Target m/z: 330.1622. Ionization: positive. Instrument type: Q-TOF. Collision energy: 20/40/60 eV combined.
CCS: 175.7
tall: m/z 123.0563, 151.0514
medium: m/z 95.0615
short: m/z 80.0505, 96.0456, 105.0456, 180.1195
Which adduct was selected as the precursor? [M+H]+
So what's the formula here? C18H20FN3O2
Groups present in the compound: amide; benzene ring; aryl fluoride
Resolved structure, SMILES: n1(CC(=O)N(c2ccc(F)cc2)C2CCCC2)nc(C)ccc1=O
